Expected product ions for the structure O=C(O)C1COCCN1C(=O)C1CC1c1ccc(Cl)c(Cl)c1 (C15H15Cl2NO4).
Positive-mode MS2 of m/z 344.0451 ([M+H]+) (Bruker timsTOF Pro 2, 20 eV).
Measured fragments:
86.061[14],132.067[41],177.011[9],178.019[71],184.993[2],212.987[100],298.040[14],344.046[5]
CCS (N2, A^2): 179.4
